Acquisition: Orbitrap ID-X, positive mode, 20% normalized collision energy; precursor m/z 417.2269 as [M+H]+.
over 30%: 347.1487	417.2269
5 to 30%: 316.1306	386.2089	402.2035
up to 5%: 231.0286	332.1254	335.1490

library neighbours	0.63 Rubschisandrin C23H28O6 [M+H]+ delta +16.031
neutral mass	416.2199
candidate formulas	C22H34F2O3S (-0.1 ppm), C24H32O6 (-0.6 ppm), C20H34ClFN4S (+4.7 ppm), C18H33F4N2O2P (-4.7 ppm); 46 CHNOPSFCl formulas within 5 ppm
formula	C24H32O6
class	Phenylpropanoids and polyketides > Tannins > Hydrolyzable tannins
np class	Shikimates and Phenylpropanoids / Lignans
smiles	COc1cc2c(c(OC)c1OC)-c1c(cc(OC)c(OC)c1OC)CC(C)C(C)C2
name	schisandrin A
reported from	Schisandra chinensis, Schisandra rubriflora, Schisandra sphenanthera, Schisandra wilsoniana, among others
